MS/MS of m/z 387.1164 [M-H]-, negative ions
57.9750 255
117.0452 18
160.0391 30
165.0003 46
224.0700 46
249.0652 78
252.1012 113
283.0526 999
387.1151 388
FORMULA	C23H20N2O2S
SMILES	Oc1ccc(-c2csc(=Nc3ccccc3)n2CCc2ccccc2)c(O)c1
INSTRUMENT	Orbitrap ID-X
COLLISION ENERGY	NCE 20%
